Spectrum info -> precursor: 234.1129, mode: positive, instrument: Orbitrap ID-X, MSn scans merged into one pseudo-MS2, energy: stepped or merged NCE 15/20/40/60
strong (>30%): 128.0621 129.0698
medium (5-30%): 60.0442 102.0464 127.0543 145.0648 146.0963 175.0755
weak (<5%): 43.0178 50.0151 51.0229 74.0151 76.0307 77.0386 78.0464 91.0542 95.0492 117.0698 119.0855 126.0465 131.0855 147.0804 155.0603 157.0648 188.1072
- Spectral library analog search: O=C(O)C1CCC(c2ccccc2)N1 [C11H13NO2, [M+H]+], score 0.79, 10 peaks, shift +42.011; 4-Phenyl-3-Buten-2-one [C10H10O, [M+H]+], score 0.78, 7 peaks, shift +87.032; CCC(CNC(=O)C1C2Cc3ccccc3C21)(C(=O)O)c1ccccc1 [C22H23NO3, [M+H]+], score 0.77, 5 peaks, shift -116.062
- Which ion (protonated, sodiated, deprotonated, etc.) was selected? [M+H]+
- Candidate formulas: C6H15N7OS (-1.1 ppm), C13H15NO3 (+1.8 ppm), C11H17F2NS (+2.8 ppm), C10H16FNO4 (-3.1 ppm)
- Formula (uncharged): C13H15NO3
- Notable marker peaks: 91.0542 = benzyl/tropylium, 77.0386 = phenyl
- Structural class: Naphthalenes
- SMILES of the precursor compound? CC(=O)NC1(C(=O)O)CCCc2ccccc21
